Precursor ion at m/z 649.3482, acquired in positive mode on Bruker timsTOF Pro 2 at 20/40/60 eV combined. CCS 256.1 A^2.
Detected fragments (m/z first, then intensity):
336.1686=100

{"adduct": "[2M+Na]+", "formula": "C18H23N3O2"}
